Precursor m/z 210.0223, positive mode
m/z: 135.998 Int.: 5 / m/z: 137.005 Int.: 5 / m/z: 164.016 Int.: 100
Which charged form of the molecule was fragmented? [M+H]+. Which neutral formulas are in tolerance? C7HF2N5O (+0.5 ppm), C9H7NO3S (+1.7 ppm), C7H9F2NS2 (+2.8 ppm); 5 CHNOPSFCl formulas within 5 ppm. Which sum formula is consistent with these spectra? C9H7NO3S. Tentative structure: O=C(O)Cn1sc2ccccc2c1=O. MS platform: Orbitrap ID-X. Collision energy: 30% (normalized).
